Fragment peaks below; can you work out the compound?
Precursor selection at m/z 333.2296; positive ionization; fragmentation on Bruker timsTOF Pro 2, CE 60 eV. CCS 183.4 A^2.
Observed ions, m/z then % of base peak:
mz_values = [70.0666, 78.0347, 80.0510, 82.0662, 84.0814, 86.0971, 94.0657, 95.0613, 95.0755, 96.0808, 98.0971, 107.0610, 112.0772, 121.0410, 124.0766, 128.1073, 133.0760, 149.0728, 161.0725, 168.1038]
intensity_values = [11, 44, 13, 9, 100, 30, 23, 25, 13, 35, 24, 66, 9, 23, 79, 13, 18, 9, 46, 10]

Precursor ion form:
[M+H]+
What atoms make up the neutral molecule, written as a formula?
C18H28N4O2
What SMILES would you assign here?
CN(CC(O)CN1CCCC(C(=O)Nc2ccccn2)C1)C1CC1
